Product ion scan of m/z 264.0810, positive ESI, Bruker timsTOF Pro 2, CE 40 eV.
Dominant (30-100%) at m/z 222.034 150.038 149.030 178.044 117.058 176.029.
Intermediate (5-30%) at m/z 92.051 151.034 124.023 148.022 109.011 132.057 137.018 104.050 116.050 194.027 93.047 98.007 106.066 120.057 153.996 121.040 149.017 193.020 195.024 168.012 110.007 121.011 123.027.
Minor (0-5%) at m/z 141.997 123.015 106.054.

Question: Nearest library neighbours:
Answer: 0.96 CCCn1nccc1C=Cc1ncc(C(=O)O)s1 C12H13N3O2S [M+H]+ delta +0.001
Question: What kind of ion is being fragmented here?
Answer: [M+H]+
Question: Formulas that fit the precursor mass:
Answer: C20H9N (+0.9 ppm), C12H13N3O2S (+3.3 ppm), C8H13N3O7 (-6.2 ppm); 31 CHNOPSFCl formulas within 10 ppm
Question: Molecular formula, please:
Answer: C12H13N3O2S
Question: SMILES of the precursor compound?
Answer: CC(C)n1nccc1C=Cc1ncc(C(=O)O)s1
